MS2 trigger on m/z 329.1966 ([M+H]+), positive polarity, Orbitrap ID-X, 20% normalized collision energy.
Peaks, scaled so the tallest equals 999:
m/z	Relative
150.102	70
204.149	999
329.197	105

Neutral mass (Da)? 328.1899
Which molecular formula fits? C18H24N4O2
Write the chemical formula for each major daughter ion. 204.149 C12H18N3+, 150.102 C8H12N3+
Top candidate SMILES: CCc1cnc(N2CCCC(COc3cccc(OC)n3)C2)nc1
